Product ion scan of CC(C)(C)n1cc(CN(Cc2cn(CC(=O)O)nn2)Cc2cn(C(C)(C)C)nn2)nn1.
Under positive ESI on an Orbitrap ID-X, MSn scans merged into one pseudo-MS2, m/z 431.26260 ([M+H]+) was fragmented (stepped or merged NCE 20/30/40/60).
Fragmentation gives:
54.03382 = 37, 55.01783 = 40, 56.04946 = 22, 57.06983 = 45 <C4H9+>, 80.04941 = 22, 82.03994 = 24 <C3H4N3+>, 83.06028 = 26, 107.06033 = 62 <C6H7N2+>, 109.07602 = 44 <C6H9N2+>, 110.09640 = 42, 210.09881 = 100, 431.26308 = 53 <C19H31N10O2+>
